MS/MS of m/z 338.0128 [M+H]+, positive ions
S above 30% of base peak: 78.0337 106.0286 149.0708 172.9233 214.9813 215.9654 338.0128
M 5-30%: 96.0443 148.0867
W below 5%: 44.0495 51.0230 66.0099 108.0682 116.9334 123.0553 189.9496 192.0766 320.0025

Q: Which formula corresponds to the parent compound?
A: C13H12BrN3O3
Q: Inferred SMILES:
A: O=C(NCCNC(=O)c1ccc(Br)o1)c1cccnc1
Q: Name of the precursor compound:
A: N-(2-{[(5-bromofuran-2-yl)carbonyl]amino}ethyl)pyridine-3-carboxamide
Q: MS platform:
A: Orbitrap ID-X
Q: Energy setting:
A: stepped or merged NCE 20/30/60
